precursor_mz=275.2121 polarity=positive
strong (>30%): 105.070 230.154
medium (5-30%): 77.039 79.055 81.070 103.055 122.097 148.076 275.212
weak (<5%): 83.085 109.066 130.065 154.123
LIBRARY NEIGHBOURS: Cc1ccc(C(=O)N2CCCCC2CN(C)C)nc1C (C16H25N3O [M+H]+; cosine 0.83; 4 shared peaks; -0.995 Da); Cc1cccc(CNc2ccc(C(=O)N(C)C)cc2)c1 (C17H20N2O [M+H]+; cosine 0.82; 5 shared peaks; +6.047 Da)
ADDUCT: [M+H]+
FORMULA: C17H26N2O
DIAGNOSTIC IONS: 77.039 = phenyl
SMILES: CN(C)C1CCCC(C(=O)NCCc2ccccc2)C1
INSTRUMENT: Bruker timsTOF Pro 2
COLLISION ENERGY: 20/40/60 eV combined
CCS: 165.2
